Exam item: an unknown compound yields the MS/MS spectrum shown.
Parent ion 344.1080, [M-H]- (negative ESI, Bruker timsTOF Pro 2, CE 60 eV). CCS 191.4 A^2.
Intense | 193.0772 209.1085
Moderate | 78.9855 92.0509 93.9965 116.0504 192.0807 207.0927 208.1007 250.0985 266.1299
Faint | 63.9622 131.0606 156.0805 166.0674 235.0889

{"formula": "C17H19N3O3S", "smiles": "c1cc(N2CCc3ccccc32)ccc1NC(=O)CNS(C)(=O)=O", "name": "N-[4-(2,3-dihydro-1H-indol-1-yl)phenyl]-2-methanesulfonamidoacetamide"}
